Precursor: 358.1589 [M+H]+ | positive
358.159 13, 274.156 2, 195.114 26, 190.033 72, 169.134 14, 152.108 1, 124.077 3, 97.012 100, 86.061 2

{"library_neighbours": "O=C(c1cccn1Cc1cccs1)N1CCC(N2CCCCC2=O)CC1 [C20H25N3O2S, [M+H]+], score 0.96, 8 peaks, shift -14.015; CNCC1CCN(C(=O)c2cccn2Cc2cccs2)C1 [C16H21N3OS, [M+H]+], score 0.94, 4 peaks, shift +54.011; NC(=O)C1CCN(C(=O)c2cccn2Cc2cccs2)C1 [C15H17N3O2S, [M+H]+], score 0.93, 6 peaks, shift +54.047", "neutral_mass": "357.1511", "formula": "C19H23N3O2S", "groups": "amide; lactam; piperidine; thiophene", "smiles": "C1CC(N2CCCC2=O)CCN1C(=O)c1cccn1Cc1cccs1", "name": "1-(1-{1-[(thiophen-2-yl)methyl]-1H-pyrrole-2-carbonyl}piperidin-4-yl)pyrrolidin-2-one", "instrument": "Bruker timsTOF Pro 2", "collision_energy": "stepped 20/40/60 eV", "ccs": "181.5"}
